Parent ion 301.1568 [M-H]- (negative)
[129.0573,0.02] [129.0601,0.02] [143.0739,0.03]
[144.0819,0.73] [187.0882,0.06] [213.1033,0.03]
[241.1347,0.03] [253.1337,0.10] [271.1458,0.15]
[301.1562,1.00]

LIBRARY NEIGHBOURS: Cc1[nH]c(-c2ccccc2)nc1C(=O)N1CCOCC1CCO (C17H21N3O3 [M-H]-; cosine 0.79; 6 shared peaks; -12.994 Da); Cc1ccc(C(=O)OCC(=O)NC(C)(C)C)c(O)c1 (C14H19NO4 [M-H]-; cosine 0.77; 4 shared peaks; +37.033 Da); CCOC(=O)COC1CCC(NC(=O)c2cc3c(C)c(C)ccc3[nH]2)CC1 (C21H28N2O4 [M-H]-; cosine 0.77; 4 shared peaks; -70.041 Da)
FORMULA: C17H22N2O3
SMILES: Cc1c(C)ccc2[nH]c(C(=O)NC3CC(CO)(CO)C3)cc12
INSTRUMENT: Bruker timsTOF Pro 2
COLLISION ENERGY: stepped 20/40/60 eV
CCS: 181.2
